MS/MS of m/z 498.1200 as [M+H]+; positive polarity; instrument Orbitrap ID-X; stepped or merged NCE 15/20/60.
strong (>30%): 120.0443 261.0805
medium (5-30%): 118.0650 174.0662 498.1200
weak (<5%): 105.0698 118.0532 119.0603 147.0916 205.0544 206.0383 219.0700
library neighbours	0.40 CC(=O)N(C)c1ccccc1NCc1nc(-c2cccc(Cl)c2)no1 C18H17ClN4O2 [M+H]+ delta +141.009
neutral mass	497.1126
formula	C22H23N7OS3
rdbe	15
smiles	n1nc(SCc2cccc(C)c2)sc1NC(=O)CSc1nnc(-c2ccc(N)cc2)n1CC
